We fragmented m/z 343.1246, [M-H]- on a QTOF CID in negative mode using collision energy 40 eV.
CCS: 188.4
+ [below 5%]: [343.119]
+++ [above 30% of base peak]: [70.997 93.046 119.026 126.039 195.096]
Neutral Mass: 344.1307
Formula: C17H20N4O2S
Precursor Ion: C17H19N4O2S-
Fragments: 195.096 C10H15N2S-; 126.039 C6H8NS-; 119.026 C6H3N2O-; 93.046 C5H5N2-
Smiles: CCc1nc2c(s1)C(N(C)C(=O)C(=O)Nc1cccnc1)CCC2
